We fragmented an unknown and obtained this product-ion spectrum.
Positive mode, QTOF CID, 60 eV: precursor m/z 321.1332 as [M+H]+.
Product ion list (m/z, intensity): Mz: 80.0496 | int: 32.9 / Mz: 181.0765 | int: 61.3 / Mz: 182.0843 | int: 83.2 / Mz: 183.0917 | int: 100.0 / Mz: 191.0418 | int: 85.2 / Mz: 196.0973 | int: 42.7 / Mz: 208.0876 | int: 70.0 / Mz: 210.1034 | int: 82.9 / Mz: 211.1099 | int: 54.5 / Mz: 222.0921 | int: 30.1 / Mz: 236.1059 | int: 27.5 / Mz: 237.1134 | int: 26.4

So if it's [M+H]+, the molecule itself is 321.1332 - 1.0073 = 320.1259 Da.
Formula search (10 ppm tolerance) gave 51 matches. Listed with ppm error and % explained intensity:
C11H13FN10O +0.4 ppm, 100%
C11H21FN6S2 +1.9 ppm, 90%
C11H21N4O5P +3.0 ppm, 100%
C16H15F3N4 +3.3 ppm, 100%
Rather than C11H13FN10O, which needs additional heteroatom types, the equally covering C16H15F3N4 is selected (+3.3 ppm, RDBE 10).
Diagnostic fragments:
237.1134 C14H13N4+, loss of C2H3F3
236.1059 C14H12N4+, loss of C2H4F3
210.1034 C13H12N3+, loss of C3H4F3N
208.0876 C13H10N3+, loss of C3H6F3N
Substructure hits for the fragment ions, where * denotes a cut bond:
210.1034 *c1nn2c(*)cc(C)nc2c1-c1ccccc1
208.0876 *c1nn2c(*)cc(C)nc2c1-c1ccccc1
The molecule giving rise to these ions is Cc1cc(N(C)C)n2nc(C(F)(F)F)c(-c3ccccc3)c2n1 (C16H15F3N4).
